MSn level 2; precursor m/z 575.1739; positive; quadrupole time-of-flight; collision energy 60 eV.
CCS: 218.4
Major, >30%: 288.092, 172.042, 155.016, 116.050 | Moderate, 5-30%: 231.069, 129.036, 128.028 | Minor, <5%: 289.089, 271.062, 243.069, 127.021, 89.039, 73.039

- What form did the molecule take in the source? [2M+H]+
- What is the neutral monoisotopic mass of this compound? 287.0841
- What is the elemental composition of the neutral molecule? C13H13N5OS
- Formula, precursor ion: C26H27N10O2S2+
- Product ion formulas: 288.092 C13H14N5OS+, 128.028 C4H6N3S+, 116.050 C8H6N+, 89.039 C7H5+
- Contained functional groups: amide, nitrile, thioether, benzene ring
- SMILES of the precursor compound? Cc1nnc(SCc2ccc(C#N)cc2)n1CC(N)=O
